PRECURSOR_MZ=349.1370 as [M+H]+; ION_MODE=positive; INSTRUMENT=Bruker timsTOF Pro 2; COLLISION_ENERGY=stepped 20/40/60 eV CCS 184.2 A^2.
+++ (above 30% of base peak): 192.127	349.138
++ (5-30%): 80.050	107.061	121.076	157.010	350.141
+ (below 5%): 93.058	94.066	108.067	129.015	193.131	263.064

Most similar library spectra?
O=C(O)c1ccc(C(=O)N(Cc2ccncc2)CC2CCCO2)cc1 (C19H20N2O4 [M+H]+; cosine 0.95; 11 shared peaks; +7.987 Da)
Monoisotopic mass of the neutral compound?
348.1285
Formulas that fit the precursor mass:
C17H23ClF2O3 (-1.9 ppm), C18H18F2N2O3 (+3.4 ppm), C8H16F4N8O3 (+4.5 ppm), C15H22F2N2O3S (-6.3 ppm), C13H17ClN10 (-8.3 ppm); 85 CHNOPSFCl formulas within 10 ppm
Anyone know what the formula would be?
C18H18F2N2O3
Annotated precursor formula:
C18H19F2N2O3+
Proposed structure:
O=C(c1cc(F)c(O)c(F)c1)N(Cc1ccncc1)CC1CCCO1
